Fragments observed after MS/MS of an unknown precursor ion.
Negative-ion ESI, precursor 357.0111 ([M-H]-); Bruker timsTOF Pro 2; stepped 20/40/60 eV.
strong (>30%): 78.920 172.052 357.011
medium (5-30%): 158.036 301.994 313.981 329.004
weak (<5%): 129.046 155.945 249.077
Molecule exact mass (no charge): 358.0178. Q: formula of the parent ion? C14H10BrN6O-. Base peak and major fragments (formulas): 155.945 C5H3BrN-, 78.920 Br-. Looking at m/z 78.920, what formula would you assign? Br-. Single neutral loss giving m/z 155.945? C9H7N5O. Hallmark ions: 78.920 = bromide. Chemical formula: C14H11BrN6O. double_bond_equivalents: 12. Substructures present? amide; benzene ring; pyridine; aryl bromide. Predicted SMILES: Cc1ccc(NC(=O)c2cncc(Br)c2)cc1-n1cnnn1.
